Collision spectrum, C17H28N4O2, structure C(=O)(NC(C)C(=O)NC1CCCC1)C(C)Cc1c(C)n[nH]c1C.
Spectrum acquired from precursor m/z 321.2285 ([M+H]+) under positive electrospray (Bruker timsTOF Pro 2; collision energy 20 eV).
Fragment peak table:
high (> 30 %):
109.076 [C6H9N2+],208.145 [C11H18N3O+],236.140 [C12H18N3O2+]
mid (5–30 %):
86.097 [C5H12N+],157.134 [C8H17N2O+],165.103 [C9H13N2O+],321.229 [C17H29N4O2+]
low (≤ 5 %):
303.219 [C17H27N4O+]
